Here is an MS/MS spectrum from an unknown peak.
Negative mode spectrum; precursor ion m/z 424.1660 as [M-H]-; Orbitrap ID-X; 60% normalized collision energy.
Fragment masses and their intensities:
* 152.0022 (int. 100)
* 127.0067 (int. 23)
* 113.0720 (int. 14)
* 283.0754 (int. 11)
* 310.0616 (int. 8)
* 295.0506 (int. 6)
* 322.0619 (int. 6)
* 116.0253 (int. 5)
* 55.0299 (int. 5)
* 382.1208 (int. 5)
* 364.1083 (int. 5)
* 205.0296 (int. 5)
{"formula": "C21H24ClN7O", "name": "Vps34-IN-1", "smiles": "c1cnc(Nc2ccnc(Cl)c2)nc1-c1cnc(NCC(C)(C)O)nc1CC1CC1"}
